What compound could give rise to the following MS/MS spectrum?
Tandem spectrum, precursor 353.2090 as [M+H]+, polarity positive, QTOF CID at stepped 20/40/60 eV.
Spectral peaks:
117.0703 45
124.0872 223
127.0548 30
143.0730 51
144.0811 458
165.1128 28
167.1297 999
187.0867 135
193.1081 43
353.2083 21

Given [M+H]+, one obtains M = 353.2090 - 1.0073 = 352.2017 Da.
10 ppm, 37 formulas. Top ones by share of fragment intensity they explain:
C19H24N6O +1.6 ppm, 100%
C16H25FN6O2 -1.6 ppm, 100%
C17H29N4O2P -3.1 ppm, 100%
C18H29ClN4O -3.6 ppm, 92%
C16H28N6OS -8.0 ppm, 100%
Equal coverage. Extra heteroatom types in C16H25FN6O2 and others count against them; C19H24N6O stands (+1.6 ppm, RDBE 11).
Sub-formulas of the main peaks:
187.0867 C11H11N2O+, loss of C8H14N4
167.1297 C8H15N4+, loss of C11H10N2O
144.0811 C10H10N+, loss of C9H15N5O
143.0730 C10H9N+, loss of C9H16N5O
124.0872 C6H10N3+, loss of C13H15N3O
Each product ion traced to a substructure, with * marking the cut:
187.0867 *C(=O)NCCc1cc2ccccc2[nH]1
167.1297 *N1CCN(c2cc(C)[nH]n2)CC1
144.0811 *CCc1cc2ccccc2[nH]1
143.0730 *CCc1cc2ccccc2[nH]1
Note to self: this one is Cc1cc(N2CCN(C(=O)NCCc3cc4ccccc4[nH]3)CC2)n[nH]1, C19H24N6O.
